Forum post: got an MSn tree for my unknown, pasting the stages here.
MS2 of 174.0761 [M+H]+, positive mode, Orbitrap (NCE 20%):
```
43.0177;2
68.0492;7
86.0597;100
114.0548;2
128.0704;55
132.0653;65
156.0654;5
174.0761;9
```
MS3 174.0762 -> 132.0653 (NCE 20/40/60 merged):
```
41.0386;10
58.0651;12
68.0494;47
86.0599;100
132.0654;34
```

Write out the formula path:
C7H12NO4+ -(C2H2O)-> C5H10NO3+
FORMULA	C7H11NO4
CLASS	Amino acids, peptides, and analogues
SMILES	CC(=O)N1CC(O)CC1C(=O)O
